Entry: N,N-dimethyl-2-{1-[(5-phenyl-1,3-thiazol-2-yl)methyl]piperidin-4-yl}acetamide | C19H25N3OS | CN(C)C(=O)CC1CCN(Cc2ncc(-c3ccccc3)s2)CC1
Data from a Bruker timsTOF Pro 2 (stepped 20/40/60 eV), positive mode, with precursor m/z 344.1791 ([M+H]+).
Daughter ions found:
<pre>
344.1798 = 1000 = C19H26N3OS+,
183.1503 = 865 = C10H19N2O+,
174.0382 = 577 = C10H8NS+,
140.1080 = 413 = C8H14NO+,
154.1235 = 184 = C9H16NO+,
147.0273 = 132,
72.0458 = 103 = C3H6NO+,
299.1225 = 93 = C17H19N2OS+
</pre>
Ion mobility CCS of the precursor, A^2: 188.3
